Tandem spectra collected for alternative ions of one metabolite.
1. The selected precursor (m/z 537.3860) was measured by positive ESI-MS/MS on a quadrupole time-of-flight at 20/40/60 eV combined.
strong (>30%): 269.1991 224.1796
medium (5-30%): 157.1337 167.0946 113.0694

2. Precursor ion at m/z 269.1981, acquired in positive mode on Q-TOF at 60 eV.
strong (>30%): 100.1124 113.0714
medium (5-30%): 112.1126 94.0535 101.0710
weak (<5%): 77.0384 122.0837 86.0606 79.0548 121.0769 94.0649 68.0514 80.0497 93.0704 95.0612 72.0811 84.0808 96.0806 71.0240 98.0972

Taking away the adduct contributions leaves 268.1894 from 537.3860 as [2M+H]+, 268.1908 from 269.1981 as [M+H]+.
1. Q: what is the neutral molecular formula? C13H24N4O2
2. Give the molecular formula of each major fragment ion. from the [2M+H]+ precursor, 269.1991 C13H25N4O2+, 167.0946 C7H11N4O+, 157.1337 C8H17N2O+, 113.0694 C5H9N2O+
3. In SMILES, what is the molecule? NC(=O)C(C)(CC(C)C)NCc1nnc(C(C)C)o1
